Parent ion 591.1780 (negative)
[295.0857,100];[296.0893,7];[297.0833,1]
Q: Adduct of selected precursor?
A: [2M-H]-
Q: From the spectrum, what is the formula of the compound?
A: C14H17ClN2O3
Q: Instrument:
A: Bruker timsTOF Pro 2
Q: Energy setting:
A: 20 eV
Q: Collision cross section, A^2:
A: 233.4
